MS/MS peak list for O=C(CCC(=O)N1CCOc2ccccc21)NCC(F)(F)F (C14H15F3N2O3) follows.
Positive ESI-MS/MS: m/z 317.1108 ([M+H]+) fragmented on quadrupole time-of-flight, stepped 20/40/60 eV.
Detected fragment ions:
small (<5%): 172.0767 120.0448 [C7H6NO+]. medium (5-30%): 190.0869 154.0476 [C5H7F3NO+] 148.0762 [C9H10NO+] 134.0606 [C8H8NO+] 134.0419 [C5H6F2NO+] 126.0166 [C3H3F3NO+] 106.0656 [C7H8N+] 106.0105 [C3H2F2NO+]. large (>30%): 218.0820 [C12H12NO3+] 182.0430 [C6H7F3NO2+] 162.0383 136.0761 [C8H10NO+].
